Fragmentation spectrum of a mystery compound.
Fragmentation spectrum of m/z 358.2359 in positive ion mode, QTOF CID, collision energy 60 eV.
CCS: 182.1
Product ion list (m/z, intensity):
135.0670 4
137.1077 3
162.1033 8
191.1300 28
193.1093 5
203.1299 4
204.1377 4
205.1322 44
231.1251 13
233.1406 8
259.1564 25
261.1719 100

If [M+H]+ is correct, the neutral compound is 358.2359 - 1.0073 = 357.2286 Da.
Got 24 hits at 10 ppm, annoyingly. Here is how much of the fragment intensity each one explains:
C15H28FN7O2 -0.6 ppm, 100%
C20H30F3NO +1.9 ppm, 81%
C16H32N5O2P -2.1 ppm, 98%
C18H27N7O +2.6 ppm, 100%
C22H31NO3 -5.0 ppm, 81%
Coverage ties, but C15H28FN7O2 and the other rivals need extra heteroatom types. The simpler C18H27N7O is right (+2.6 ppm; RDBE 9).
Working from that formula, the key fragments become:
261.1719 C14H21N4O+, loss of C4H7N3
259.1564 C14H19N4O+, loss of C4H9N3
233.1406 C12H17N4O+, loss of C6H11N3
231.1251 C12H15N4O+, loss of C6H13N3
203.1299 C11H15N4+, loss of C7H13N3O
193.1093 C9H13N4O+, loss of C9H15N3
191.1300 C10H15N4+, loss of C8H13N3O
162.1033 C9H12N3+, loss of C9H16N4O
135.0670 C6H7N4+, loss of C12H21N3O
Correct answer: n1ncn(C)c1CC1(O)CCCN(c2ccnc(N3CCCCC3)n2)C1 with formula C18H27N7O
